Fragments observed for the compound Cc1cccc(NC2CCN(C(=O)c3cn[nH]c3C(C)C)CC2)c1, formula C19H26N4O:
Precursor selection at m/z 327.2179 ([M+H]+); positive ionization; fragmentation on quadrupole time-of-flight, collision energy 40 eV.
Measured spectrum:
137.0717|1.00(C7H9N2O+) 119.0609|0.05(C7H7N2+) 109.0766|0.03(C6H9N2+) 109.0402|0.04 84.0816|0.09(C5H10N+).
